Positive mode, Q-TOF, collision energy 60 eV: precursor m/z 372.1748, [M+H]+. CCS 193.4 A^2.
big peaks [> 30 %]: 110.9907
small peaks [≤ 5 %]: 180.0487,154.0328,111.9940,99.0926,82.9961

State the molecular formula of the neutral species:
C20H25N3O2S
Structural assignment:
c1ccsc1C(=O)N1CCN(CC(=O)NCCCc2ccccc2)CC1
